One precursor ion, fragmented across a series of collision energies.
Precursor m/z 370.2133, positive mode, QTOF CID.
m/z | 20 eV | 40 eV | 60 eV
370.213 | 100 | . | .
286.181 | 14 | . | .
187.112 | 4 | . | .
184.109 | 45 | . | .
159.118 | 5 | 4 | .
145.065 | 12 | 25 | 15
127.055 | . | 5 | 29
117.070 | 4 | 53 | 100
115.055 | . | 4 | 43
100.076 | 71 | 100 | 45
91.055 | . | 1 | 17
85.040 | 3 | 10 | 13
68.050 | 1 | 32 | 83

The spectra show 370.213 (C21H28N3O3+) as the strongest signal at low energy, with 117.070 (C9H9+) taking its place at high energy.
ADDUCT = [M+H]+
FRAGMENTS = 286.181 C18H24NO2+, 184.109 C8H14N3O2+, 145.065 C10H9O+, 127.055 C10H7+, 117.070 C9H9+, 115.055 C9H7+, 100.076 C5H10NO+, 91.055 C7H7+
FORMULA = C21H27N3O3
SMILES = COC1CC(c2nnc(C)o2)N(C(=O)CC=Cc2ccc(C(C)C)cc2)C1
